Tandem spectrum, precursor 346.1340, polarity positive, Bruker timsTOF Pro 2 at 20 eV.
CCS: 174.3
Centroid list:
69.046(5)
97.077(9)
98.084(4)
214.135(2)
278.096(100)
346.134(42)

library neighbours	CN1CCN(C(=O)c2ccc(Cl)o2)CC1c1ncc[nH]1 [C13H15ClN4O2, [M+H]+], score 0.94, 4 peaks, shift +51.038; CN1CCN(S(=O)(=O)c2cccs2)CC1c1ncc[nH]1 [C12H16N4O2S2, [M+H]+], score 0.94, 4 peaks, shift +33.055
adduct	[M+H]+
neutral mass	345.1259
formula	C16H19N5O2S
fragments	278.096 C13H16N3O2S+; 98.084 C5H10N2+; 97.077 C5H9N2+; 69.046 C3H5N2+
smiles	Cc1cccc(S(=O)(=O)N2CCN(C)C(c3ncc[nH]3)C2)c1C#N
name	2-{[3-(1H-imidazol-2-yl)-4-methylpiperazin-1-yl]sulfonyl}-6-methylbenzonitrile
